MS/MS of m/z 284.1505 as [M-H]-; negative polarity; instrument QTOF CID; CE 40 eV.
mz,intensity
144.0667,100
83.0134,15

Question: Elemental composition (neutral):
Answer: C14H23NO5
Question: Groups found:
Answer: carboxylic acid, amide, morpholine
Question: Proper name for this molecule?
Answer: 2-{4-[3-(5-methyloxolan-2-yl)propanoyl]morpholin-3-yl}acetic acid
Question: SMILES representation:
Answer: CC1CCC(CCC(=O)N2CCOCC2CC(=O)O)O1
